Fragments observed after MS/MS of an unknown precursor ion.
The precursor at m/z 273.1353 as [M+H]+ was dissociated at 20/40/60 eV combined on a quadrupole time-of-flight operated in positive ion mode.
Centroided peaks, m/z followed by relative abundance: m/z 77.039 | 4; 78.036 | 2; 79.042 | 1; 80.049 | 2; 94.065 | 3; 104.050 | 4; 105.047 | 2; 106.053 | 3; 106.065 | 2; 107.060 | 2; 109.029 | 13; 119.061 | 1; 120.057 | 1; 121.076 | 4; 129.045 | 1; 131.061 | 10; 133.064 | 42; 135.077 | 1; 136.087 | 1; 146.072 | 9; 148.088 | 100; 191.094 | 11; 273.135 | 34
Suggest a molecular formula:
C14H16N4O2
Structure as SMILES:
Cc1ccoc1C(=O)N1CCCC1c1ccc(N)nn1
Best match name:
6-[1-(3-methylfuran-2-carbonyl)pyrrolidin-2-yl]pyridazin-3-amine
